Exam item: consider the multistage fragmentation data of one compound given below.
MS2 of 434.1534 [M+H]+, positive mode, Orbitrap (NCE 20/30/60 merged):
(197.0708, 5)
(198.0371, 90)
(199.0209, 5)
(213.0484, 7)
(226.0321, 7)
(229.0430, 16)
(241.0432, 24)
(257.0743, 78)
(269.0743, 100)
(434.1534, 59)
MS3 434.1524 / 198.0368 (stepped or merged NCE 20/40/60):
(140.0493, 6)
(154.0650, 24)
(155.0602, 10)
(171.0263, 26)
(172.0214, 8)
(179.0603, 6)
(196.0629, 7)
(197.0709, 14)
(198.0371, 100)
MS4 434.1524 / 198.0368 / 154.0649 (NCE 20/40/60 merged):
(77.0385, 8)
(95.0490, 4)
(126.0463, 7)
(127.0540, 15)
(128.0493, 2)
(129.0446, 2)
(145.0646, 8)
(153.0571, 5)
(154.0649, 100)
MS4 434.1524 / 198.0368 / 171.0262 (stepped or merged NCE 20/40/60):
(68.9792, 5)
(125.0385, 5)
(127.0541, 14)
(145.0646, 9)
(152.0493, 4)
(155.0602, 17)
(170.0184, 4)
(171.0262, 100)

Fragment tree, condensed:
C24H24N3O3S+, minus C12H16N2O3 gives C12H8NS+, minus CS gives C11H8N+
C24H24N3O3S+, minus C12H16N2O3 gives C12H8NS+, minus CHN gives C11H7S+
1. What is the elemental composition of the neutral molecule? C24H23N3O3S
2. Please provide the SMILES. CCN1C(=O)c2cccnc2Sc2cc(CNC(=O)COc3cccc(C)c3)ccc21
3. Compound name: N-[(6-ETHYL-5-OXO-5,6-DIHYDROPYRIDO[2,3-B][1,5]BENZOTHIAZEPIN-9-YL)METHYL]-2-(3-METHYLPHENOXY)ACETAMIDE
